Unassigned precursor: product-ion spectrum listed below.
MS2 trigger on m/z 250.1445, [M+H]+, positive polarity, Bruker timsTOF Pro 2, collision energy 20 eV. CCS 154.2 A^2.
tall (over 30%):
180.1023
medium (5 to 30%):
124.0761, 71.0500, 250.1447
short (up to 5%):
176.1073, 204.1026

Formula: C14H19NO3
Smiles: Cc1ccc(NC(=O)CC)cc1OC1CCOC1
